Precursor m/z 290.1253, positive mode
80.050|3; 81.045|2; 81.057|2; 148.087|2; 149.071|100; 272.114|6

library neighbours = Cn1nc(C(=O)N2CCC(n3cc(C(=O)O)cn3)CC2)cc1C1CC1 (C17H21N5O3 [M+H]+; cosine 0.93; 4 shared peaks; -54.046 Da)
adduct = [M+H]+
formula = C13H15N5O3
groups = carboxylic acid, amide, pyrazole
smiles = Cn1nc(C(=O)Nc2ccn(CC(=O)O)n2)cc1C1CC1
instrument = Bruker timsTOF Pro 2
collision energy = 40 eV
ccs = 170.7
